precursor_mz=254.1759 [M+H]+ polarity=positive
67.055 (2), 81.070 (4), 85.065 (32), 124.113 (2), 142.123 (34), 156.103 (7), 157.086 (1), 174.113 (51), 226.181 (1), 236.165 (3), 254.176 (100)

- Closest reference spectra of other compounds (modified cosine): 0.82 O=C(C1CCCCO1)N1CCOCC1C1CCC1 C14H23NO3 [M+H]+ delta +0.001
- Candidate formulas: C7H23N7OS (+0.6 ppm), C14H23NO3 (+3.3 ppm), C12H25F2NS (+4.1 ppm), C9H24ClN5O (+6.7 ppm), C8H24N5O2P (+7.4 ppm); 8 CHNOPSFCl formulas within 10 ppm
- Which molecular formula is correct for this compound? C14H23NO3
- What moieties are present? amide, morpholine
- What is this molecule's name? 9-(5-methyloxolane-2-carbonyl)-6-oxa-9-azaspiro[4.5]decane
- Proposed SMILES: CC1CCC(C(=O)N2CCOC3(CCCC3)C2)O1
- Instrument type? Bruker timsTOF Pro 2
- Energy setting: 20 eV
- Collision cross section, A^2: 156.0
